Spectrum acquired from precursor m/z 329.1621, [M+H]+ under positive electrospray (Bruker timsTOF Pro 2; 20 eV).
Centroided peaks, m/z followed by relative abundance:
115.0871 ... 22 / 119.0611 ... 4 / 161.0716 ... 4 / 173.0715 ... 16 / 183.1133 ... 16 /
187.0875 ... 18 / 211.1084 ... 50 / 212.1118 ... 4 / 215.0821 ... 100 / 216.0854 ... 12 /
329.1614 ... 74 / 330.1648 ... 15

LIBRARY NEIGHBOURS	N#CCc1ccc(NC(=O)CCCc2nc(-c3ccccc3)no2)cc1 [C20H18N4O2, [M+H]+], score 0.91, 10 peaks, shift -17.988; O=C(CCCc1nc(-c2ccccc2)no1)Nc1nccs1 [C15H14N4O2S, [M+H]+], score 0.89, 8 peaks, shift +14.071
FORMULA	C17H20N4O3
SMILES	NC(=O)C1CCN(C(=O)CCCc2nc(-c3ccccc3)no2)C1
